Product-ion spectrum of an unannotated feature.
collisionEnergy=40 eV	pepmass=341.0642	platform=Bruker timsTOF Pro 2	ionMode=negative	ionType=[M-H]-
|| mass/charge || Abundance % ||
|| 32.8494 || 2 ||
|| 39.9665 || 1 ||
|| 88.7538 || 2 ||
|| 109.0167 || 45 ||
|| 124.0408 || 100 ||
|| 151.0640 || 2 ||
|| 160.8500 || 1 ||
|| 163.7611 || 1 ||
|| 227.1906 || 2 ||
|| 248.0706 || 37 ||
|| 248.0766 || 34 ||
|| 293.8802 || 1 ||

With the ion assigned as [M-H]-, the free molecule has mass 341.0642 + 1.0073 = 342.0715.
Taking C14H18N2O4S2 from the 111 candidates at 10 ppm (+2.0 ppm error, RDBE 7).
Fragment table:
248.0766 C13H14NO2S-, loss of CH3NO2S
124.0408 C6H6NO2-, loss of C8H11NO2S2
Match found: C14H18N2O4S2 / c1ccsc1CC(C)N(C)C(=O)c1coc(S(=O)(=O)NC)c1
